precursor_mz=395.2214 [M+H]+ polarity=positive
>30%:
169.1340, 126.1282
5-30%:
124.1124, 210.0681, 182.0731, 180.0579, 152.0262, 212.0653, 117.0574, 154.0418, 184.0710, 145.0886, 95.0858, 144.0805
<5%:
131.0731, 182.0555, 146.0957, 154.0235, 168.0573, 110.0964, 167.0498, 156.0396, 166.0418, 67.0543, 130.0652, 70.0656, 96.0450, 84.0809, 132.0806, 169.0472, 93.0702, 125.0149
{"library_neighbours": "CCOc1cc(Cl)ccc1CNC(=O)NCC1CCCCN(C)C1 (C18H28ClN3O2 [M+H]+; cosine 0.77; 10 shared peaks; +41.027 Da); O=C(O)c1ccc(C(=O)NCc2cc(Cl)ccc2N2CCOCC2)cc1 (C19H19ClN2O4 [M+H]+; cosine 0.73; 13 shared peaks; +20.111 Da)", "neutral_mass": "394.2136", "candidate_formulas": "C16H32FN4O4P (-1.0 ppm), C20H31ClN4O2 (+1.4 ppm), C19H35ClO6 (+4.8 ppm), C15H31FN6O3S (-5.4 ppm), C17H31FN2O7 (+6.6 ppm); 65 CHNOPSFCl formulas within 10 ppm", "formula": "C20H31ClN4O2", "smiles": "CN1CCCCC(CNC(=O)NCc2cc(Cl)ccc2N2CCOCC2)C1", "instrument": "Bruker timsTOF Pro 2", "collision_energy": "60 eV", "ccs": "192.3"}
